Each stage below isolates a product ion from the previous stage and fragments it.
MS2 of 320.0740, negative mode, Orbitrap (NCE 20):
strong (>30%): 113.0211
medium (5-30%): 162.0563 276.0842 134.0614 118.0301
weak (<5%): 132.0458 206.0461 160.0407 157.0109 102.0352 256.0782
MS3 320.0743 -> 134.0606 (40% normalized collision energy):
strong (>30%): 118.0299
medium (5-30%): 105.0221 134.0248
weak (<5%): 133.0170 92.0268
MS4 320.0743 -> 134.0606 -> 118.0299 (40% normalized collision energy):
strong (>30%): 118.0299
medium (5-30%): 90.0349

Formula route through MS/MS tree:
C16H12F2NO4- -(C8H4F2O3)-> C8H8NO- -(CH4)-> C7H4NO-
Adduct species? [M-H]-. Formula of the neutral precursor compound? C16H13F2NO4. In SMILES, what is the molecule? O(C)c1cc(CNC(=O)c2cc(F)ccc2F)ccc1C(=O)O. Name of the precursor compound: 4-{[(2,5-difluorophenyl)formamido]methyl}-2-methoxybenzoic acid.
